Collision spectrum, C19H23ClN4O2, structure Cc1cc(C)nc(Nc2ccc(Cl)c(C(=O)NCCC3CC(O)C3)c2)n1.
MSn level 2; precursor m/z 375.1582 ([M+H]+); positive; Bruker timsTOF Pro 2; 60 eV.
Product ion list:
79.055:8[C6H7+] 156.068:6 167.025:13[C9H8ClO+] 169.077:5 182.072:4[C11H8N3+] 190.030:5 191.037:6[C10H8ClN2+] 192.034:12 196.088:32[C12H10N3+] 197.095:99 215.037:5[C12H8ClN2+] 216.033:6[C11H7ClN3+] 217.041:42[C13H10ClO+] 224.083:5[C13H10N3O+] 231.057:13 232.064:100[C12H11ClN3+] 260.060:7[C13H11ClN3O+]
